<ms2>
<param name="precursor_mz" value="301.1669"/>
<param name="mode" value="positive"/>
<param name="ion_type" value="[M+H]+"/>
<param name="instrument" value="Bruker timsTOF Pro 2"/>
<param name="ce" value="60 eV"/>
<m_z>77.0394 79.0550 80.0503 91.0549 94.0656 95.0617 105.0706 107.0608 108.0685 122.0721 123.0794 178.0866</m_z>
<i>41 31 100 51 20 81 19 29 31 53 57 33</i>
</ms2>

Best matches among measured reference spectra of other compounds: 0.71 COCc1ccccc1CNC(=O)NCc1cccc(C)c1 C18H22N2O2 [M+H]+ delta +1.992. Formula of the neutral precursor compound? C16H20N4O2. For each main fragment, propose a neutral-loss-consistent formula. 122.0721 C6H8N3+, 95.0617 C5H7N2+, 80.0503 C5H6N+. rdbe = 9. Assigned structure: Cc1cc(CNC(=O)c2noc3c2CC(C)(C)CC3)ncn1.
